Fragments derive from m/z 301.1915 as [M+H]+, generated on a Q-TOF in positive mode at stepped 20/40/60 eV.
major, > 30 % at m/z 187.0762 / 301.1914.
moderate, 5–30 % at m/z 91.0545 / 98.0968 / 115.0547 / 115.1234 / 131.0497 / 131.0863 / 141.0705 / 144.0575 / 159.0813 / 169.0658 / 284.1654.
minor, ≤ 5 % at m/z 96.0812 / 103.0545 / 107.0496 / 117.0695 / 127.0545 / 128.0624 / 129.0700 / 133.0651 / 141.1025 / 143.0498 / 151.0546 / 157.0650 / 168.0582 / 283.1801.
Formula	C18H24N2O2
Rdbe	8
Groups	amide, primary amine, benzene ring, piperidine
Smiles	C(=O)(C1CC12CCOc1ccccc12)N1CCCC(CN)C1
Name	1-(1-{[(3'R,4S)-2,3-dihydrospiro[1-benzopyran-4,1'-cyclopropan]-3'-yl]carbonyl}piperidin-3-yl)methanamine
